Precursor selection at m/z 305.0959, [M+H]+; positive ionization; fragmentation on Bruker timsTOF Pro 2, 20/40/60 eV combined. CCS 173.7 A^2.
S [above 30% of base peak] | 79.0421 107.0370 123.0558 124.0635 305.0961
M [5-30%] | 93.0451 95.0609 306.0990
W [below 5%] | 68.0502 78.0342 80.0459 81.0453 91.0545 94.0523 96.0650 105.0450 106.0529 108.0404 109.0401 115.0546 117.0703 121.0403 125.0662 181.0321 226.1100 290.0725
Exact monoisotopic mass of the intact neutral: 304.0882. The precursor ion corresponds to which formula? C15H17N2O3S+. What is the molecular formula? C15H16N2O3S. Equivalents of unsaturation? 9. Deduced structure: COc1ncccc1NS(=O)(=O)c1ccc2c(c1)CCC2.
